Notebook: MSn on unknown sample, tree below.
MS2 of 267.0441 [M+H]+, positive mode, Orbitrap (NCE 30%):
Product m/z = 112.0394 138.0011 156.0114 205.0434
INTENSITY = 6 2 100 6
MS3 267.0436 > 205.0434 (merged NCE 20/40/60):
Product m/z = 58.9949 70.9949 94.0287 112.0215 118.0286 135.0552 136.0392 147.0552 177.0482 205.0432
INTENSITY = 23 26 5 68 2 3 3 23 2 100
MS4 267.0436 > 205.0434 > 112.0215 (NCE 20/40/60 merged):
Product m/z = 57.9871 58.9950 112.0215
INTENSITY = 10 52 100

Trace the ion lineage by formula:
C11H11N2O4S+ -(CH2O3)-> C10H9N2OS+ -(C5H3NO)-> C5H6NS+
- Which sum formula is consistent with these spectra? C11H10N2O4S
- Best-matching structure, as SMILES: O=C(O)c1csc(CCNC(=O)c2ccco2)n1
